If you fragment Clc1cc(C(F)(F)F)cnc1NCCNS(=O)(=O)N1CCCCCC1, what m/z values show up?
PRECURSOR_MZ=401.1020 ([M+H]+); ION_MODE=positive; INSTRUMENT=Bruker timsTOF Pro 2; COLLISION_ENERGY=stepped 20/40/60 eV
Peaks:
100.112 73 C6H14N+
209.009 100
221.009 19 C8H5ClF3N2+
223.021 35
301.997 60 C8H8ClF3N3O2S+
401.102 59 C14H21ClF3N4O2S+
Ion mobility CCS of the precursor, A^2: 185.8
